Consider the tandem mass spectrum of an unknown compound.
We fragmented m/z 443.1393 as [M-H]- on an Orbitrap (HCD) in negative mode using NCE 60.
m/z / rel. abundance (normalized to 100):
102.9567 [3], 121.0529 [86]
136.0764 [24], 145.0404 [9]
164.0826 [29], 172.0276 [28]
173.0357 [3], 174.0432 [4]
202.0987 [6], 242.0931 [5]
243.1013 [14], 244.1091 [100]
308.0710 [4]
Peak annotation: 244.1091 C13H14N3O2-; 202.0987 C11H12N3O-; 164.0826 C8H10N3O-; 145.0404 C8H5N2O-; 136.0764 C8H10NO-. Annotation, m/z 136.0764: C8H10NO-. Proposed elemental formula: C21H24N4O5S. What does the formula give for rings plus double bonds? 12. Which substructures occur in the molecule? amide; methoxy; aniline nitrogen; sulfonamide; benzene ring; pyrrolidine; furan. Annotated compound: N-(4-METHOXY-2-METHYLPHENYL)-2-METHYL-5-[4-(PYRROLIDINE-1-CARBONYL)-1H-PYRAZOL-5-YL]FURAN-3-SULFONAMIDE. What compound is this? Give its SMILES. COc1ccc(NS(=O)(=O)c2cc(-c3[nH]ncc3C(=O)N3CCCC3)oc2C)c(C)c1.
